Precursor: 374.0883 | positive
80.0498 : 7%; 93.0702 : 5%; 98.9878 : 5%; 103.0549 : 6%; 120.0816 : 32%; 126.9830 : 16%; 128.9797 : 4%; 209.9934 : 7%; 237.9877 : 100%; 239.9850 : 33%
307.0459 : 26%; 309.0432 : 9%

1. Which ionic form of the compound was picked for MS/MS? [M+H]+
2. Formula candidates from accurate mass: C12H25ClN3O2PS2 (-1.1 ppm), C11H21ClN3O7P (+1.2 ppm), C16H15ClF3N3O2 (+1.4 ppm), C11H15F4N5O3S (-5.8 ppm), C13H19ClF3N3O2S (-7.6 ppm); 137 CHNOPSFCl formulas within 10 ppm
3. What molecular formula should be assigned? C16H15ClF3N3O2
4. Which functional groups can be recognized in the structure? amide; pyridine; pyrrolidine; trifluoromethyl; aryl chloride
5. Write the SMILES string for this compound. O=C(c1cnc(OCC(F)(F)F)c(Cl)c1)N1CCCC1c1ccc[nH]1
6. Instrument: Bruker timsTOF Pro 2
7. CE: stepped 20/40/60 eV
8. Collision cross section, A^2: 188.6
